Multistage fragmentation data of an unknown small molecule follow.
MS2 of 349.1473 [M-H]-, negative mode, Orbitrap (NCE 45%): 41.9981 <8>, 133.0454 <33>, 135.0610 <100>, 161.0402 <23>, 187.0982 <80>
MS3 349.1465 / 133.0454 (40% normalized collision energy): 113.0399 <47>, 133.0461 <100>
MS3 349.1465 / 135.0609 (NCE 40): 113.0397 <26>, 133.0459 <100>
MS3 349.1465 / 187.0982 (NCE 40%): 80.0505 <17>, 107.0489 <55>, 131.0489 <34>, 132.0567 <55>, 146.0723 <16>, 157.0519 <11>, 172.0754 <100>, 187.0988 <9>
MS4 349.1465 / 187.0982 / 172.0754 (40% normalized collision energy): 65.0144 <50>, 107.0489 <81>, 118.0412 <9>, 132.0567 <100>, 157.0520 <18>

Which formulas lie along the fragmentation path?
C20H18FN4O-, minus C11H12N4O gives C9H6F-
C20H18FN4O-, minus C11H10N4O gives C9H8F-
C20H18FN4O-, minus C10H7FO gives C10H11N4-, minus CH3 gives C9H8N4-
FORMULA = C20H19FN4O
SMILES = Cc1cc(C)n(-c2ccc(NC(=O)C3CC3c3ccc(F)cc3)cn2)n1
